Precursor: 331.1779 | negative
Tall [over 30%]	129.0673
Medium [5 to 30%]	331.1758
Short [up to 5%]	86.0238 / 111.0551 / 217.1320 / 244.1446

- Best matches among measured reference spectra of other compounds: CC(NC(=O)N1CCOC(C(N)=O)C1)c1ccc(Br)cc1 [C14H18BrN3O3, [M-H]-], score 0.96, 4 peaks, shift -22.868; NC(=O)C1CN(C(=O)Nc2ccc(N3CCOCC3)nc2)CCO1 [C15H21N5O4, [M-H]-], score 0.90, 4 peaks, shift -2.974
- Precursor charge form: [M-H]-
- Formula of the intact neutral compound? C17H24N4O3
- Which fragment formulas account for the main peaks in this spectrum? 129.0673 C5H9N2O2-; 86.0238 C3H4NO2-
- Output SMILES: NC(=O)C1CN(C(=O)NC2CCCN(c3ccccc3)C2)CCO1
- Which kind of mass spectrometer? Bruker timsTOF Pro 2
- Collision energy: 20 eV
- CCS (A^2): 184.1
